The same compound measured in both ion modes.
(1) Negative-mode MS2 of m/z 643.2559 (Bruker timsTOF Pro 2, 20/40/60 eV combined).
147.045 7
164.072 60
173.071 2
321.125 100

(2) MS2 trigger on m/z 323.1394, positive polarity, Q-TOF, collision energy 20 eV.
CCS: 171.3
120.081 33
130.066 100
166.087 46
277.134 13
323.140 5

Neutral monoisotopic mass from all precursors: 322.1316 from 643.2559 as [2M-H]-, 322.1321 from 323.1394 as [M+H]+.
Neutral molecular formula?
C19H18N2O3
Assign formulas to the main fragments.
from the [M+H]+ precursor, 277.134 C18H17N2O+, 166.087 C9H12NO2+, 130.066 C9H8N+, 120.081 C8H10N+
2D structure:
c1(CC(NC(=O)Cc2c[nH]c3ccccc23)C(=O)O)ccccc1
Name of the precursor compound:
indole-3-acetyl-phenylalanine
